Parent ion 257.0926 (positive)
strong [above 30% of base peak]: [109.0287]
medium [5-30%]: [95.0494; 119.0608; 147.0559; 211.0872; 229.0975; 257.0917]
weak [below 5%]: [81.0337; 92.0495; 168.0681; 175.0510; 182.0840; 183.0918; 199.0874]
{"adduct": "[M+H]+", "formula": "C14H12N2O3", "fragments": "229.0975 C13H13N2O2+, 211.0872 C13H11N2O+, 109.0287 C6H5O2+", "smiles": "Cc1ccoc1C(=O)N1CC(=O)Nc2ccccc21", "instrument": "Bruker timsTOF Pro 2", "collision_energy": "20/40/60 eV combined", "ccs": "153.9"}
